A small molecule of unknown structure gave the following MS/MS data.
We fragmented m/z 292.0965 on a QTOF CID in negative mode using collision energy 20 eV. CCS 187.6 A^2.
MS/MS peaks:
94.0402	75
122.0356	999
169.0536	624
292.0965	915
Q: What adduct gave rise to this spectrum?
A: [M-H]-
Q: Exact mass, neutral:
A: 293.1043
Q: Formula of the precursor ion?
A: C13H15ClN5O-
Q: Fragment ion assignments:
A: 169.0536 C8H10ClN2-, 122.0356 C5H4N3O-, 94.0402 C4H4N3-
Q: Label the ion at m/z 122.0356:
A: C5H4N3O-
Q: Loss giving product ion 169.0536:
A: C5H5N3O
Q: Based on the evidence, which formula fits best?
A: C13H16ClN5O
Q: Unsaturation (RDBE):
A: 8
Q: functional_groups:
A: amide, aniline nitrogen, benzene ring, aryl chloride
Q: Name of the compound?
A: N-[5-chloro-2-(dimethylamino)phenyl]-3-(4H-1,2,4-triazol-3-yl)propanamide
Q: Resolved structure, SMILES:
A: CN(C)c1ccc(Cl)cc1NC(=O)CCc1nnc[nH]1
